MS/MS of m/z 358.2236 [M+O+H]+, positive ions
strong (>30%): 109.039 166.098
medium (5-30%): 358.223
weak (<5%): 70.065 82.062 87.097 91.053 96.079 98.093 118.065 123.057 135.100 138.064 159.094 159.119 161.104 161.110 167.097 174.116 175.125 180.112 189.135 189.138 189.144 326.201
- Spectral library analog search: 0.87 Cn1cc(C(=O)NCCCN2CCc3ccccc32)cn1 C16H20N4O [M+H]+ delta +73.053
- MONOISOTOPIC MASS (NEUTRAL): 341.2216
- MolecularFormula: C19H27N5O
- Unsaturation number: 9
- Functional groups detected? amide, tertiary amine, aniline nitrogen, benzene ring, piperazine, pyrazole
- Propose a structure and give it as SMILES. Cc1cccc(N2CCN(CCCNC(=O)c3cn[nH]c3C)CC2)c1
- Which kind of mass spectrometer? Bruker timsTOF Pro 2
- Which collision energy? 20/40/60 eV combined
- Collision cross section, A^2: 195.7
